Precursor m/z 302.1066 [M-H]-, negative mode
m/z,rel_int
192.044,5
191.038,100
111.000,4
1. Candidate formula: C16H18ClN3O
2. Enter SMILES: C=CCCC(=O)NCC(c1ccc(Cl)cc1)n1ccnc1
3. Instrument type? Bruker timsTOF Pro 2
4. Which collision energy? 20 eV
5. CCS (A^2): 173.9
